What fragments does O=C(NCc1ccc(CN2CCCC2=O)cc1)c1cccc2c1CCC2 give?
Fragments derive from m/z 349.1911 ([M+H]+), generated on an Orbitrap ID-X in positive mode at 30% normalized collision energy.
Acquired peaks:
# big peaks (> 30 %)
145.0645; 188.1070
# mid-size peaks (5–30 %)
98.0597; 105.0695; 176.1071; 264.1387
# small peaks (≤ 5 %)
143.0489
